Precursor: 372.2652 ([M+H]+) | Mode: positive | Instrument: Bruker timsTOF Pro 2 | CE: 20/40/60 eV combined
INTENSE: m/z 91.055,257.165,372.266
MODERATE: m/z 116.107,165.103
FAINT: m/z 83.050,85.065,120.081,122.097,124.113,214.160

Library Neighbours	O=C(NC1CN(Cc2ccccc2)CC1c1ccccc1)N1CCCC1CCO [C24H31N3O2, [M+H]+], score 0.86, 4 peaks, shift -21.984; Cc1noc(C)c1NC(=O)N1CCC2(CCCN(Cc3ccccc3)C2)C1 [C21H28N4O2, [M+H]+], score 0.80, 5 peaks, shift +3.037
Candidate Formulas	C15H33N9S (-0.1 ppm), C22H33N3O2 (+1.7 ppm), C11H33N9O5 (-6.8 ppm); 23 CHNOPSFCl formulas within 10 ppm
Formula	C22H33N3O2
Precursor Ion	C22H34N3O2+
Fragments	257.165 C16H21N2O+; 116.107 C6H14NO+; 91.055 C7H7+
Smiles	CN(C(=O)NC1CCC2CN(Cc3ccccc3)CC2C1)C1CCOCC1
